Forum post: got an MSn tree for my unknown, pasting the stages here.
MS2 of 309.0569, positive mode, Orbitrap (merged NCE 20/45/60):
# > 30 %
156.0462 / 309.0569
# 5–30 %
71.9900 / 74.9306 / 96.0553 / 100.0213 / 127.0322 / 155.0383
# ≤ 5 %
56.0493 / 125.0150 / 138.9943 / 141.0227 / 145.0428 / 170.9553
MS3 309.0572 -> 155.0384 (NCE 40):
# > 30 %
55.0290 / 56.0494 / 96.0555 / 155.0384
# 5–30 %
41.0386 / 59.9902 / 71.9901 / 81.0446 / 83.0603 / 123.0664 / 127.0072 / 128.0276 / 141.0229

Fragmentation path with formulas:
C13H14ClN4OS+ -(C8H7ClO)-> C5H7N4S+
{"adduct": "[M+H]+", "formula": "C13H13ClN4OS", "smiles": "O=C(CSC1=NNC2=NCCCN21)c1ccc(Cl)cc1"}
